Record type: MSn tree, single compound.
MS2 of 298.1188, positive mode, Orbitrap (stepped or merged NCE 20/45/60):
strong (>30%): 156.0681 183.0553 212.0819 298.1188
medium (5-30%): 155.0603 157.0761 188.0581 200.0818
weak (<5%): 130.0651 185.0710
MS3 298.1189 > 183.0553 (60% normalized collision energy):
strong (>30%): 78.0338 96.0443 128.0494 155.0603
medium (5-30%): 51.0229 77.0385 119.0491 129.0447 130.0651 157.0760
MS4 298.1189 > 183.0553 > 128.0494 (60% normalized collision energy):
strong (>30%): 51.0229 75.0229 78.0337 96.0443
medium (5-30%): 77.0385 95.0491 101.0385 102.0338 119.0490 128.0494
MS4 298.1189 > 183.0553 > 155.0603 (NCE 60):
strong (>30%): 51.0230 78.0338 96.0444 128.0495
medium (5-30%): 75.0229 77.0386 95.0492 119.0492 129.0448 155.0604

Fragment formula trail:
C16H16N3O3+ -(C5H9NO2)-> C11H7N2O+ -(C2HNO)-> C9H6N+
C16H16N3O3+ -(C5H9NO2)-> C11H7N2O+ -(CO)-> C10H7N2+
Adduct: [M+H]+
Formula: C16H15N3O3
Smiles: O=C(NCC1(C(=O)O)CC1)c1ccc(-c2ccccn2)nc1
